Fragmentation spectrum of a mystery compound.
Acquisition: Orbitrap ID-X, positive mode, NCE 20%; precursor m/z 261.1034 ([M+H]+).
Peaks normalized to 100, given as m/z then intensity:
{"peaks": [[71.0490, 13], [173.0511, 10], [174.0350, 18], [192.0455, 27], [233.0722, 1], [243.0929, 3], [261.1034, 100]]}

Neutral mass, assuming [M+H]+: 261.1034 - 1.0073 = 260.0961 Da.
Q: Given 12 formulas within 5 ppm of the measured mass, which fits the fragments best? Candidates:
C14H13FN2O2 +0.1 ppm, 100%
C6H15ClF2N6O -1.0 ppm, 86%
C7H13FN8S -2.6 ppm, 40%
C6H17FN4O4S +2.6 ppm, 100%
C9H14ClFN6 +3.4 ppm, 64%
Tied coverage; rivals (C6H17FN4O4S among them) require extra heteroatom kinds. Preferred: C14H13FN2O2, +0.1 ppm, RDBE 9.
With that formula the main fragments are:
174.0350 C10H5FNO+, loss of C4H9NO
173.0511 C10H6FN2+, loss of C4H8O2
71.0490 C4H7O+, loss of C10H7FN2O
Product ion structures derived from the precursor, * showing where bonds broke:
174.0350 *C(=O)c1cc(F)cc2cccnc12
71.0490 *C1CCOC1
Identified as O=C(NC1CCOC1)c1cc(F)cc2cccnc12 (molecular formula C14H13FN2O2).
